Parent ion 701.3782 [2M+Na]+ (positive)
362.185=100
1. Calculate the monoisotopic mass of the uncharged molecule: 339.1947
2. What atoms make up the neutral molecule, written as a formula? C20H25N3O2
3. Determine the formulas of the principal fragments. 362.185 C20H25N3NaO2+
4. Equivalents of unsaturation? 10
5. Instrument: Bruker timsTOF Pro 2
6. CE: 40 eV
7. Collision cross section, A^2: 264.0
